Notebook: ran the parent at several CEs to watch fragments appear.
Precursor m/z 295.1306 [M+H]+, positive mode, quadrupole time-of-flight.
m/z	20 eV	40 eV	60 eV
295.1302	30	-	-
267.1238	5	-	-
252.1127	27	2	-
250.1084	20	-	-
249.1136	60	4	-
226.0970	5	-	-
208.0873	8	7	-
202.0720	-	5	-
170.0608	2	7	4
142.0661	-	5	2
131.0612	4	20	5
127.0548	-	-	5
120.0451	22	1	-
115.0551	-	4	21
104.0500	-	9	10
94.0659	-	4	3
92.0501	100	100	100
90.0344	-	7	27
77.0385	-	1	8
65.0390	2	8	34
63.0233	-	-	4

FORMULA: C15H14N6O
NAME: 6-methyl-N-[3-(5-methyl-1H-1,2,3,4-tetrazol-1-yl)phenyl]pyridine-2-carboxamide
SMILES: Cc1cccc(C(=O)Nc2cccc(-n3nnnc3C)c2)n1
